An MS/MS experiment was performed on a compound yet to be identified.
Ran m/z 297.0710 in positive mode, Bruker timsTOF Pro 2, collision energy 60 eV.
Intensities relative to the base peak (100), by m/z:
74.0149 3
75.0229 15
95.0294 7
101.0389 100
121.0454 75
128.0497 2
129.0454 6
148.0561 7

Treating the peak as [M+H]+ leaves a neutral of 297.0710 - 1.0073 = 296.0637 Da.
Taking C13H13FN2O3S from the 58 candidates at 10 ppm (+2.1 ppm error, RDBE 8).
Breaking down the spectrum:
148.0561 C9H7FN+, loss of C4H7NO3S
95.0294 C6H4F+, loss of C7H10N2O3S
75.0229 C6H3+, loss of C7H11FN2O3S
These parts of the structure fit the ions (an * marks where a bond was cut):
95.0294 *c1cccc(F)c1
75.0229 *c1cccc(*)c1
The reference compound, O=S1(=O)CCCN1Cc1coc(-c2cccc(F)c2)n1, has the formula C13H13FN2O3S.
